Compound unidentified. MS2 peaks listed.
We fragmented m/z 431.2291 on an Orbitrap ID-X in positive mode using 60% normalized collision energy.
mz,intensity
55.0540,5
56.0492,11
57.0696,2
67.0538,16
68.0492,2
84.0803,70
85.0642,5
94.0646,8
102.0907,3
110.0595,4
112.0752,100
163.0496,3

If [M+H]+ is correct, the neutral compound is 431.2291 - 1.0073 = 430.2218 Da.
formula_candidates=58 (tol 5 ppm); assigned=C22H30N4O5; error=+0.5 ppm; rdbe=10
Major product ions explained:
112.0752 C6H10NO+, loss of C16H21N3O4
94.0646 C6H8N+, loss of C16H23N3O5
84.0803 C5H10N+, loss of C17H21N3O5; tetrahydropyridinium (piperidine type)
67.0538 C5H7+, loss of C17H24N4O5
56.0492 C3H6N+, loss of C19H25N3O5
These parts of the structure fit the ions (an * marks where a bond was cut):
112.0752 *C(=O)C1CCN(*)CC1
84.0803 *C1CCN(*)CC1
Taken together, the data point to 1-[3-(4-ETHOXY-3-METHOXYPHENYL)-1,2,4-OXADIAZOL-5-YL]-N-[(OXOLAN-2-YL)METHYL]PIPERIDINE-4-CARBOXAMIDE (C22H30N4O5; CCOc1ccc(-c2noc(N3CCC(C(=O)NCC4CCCO4)CC3)n2)cc1OC).
